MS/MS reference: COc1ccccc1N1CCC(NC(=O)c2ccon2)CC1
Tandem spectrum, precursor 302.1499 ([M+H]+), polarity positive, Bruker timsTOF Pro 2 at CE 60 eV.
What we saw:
  mass/charge Intensity (%)    Annotation
=========================================
     174.0916            25     C11H12NO+
     160.0759             7     C10H10NO+
     147.0675             9       C9H9NO+
     146.0605            14       C9H8NO+
     136.0762            15      C8H10NO+
     134.0603            29       C8H8NO+
     133.0523            11       C8H7NO+
     132.0452             5       C8H6NO+
     130.0655            11        C9H8N+
     121.0521            53       C7H7NO+
     120.0447           100       C7H6NO+
     119.0368             9       C7H5NO+
     118.0652             5        C8H8N+
     107.0496             6        C7H7O+
     106.0654             9        C7H8N+
      96.0085            18      C4H2NO2+
      93.0579             8        C6H7N+
      91.0546             8         C7H7+
      79.0548             6         C6H7+
      77.0391            12         C6H5+
